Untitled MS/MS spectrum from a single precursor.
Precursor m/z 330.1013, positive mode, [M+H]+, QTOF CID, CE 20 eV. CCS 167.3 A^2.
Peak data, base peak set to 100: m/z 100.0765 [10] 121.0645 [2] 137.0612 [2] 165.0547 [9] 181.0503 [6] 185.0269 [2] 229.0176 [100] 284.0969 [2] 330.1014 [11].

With [M+H]+ as the ion type, we get M = 330.1013 - 1.0073 = 329.0940.
61 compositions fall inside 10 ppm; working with C14H19NO6S (+2.2 ppm; RDBE 6).
Given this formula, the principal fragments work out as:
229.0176 C9H9O5S+, loss of C5H11NO
165.0547 C9H9O3+, loss of C5H11NO3S
100.0765 C5H10NO+, loss of C9H10O5S
Product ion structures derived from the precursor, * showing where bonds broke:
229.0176 *S(=O)(=O)c1ccc(OC)c(CC(=O)O)c1
165.0547 *c1ccc(OC)c(CC(=O)O)c1
100.0765 *N1CCOCC1C
Confirmed: COc1ccc(S(=O)(=O)N2CCOCC2C)cc1CC(=O)O (C14H19NO6S).
